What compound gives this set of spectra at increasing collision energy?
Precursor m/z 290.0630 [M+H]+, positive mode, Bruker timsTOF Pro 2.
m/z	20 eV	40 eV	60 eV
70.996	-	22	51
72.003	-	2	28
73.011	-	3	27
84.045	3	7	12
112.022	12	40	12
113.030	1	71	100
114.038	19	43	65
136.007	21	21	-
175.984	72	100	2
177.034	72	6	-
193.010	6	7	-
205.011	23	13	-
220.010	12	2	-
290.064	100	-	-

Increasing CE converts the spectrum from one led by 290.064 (C10H16N3O3S2+) to one led by 113.030 (C5H7NS+).
Q: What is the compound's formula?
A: C10H15N3O3S2
Q: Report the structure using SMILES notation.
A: O=C(C)NC1CN(S(=O)(=O)c2sc(C)nc2C)C1
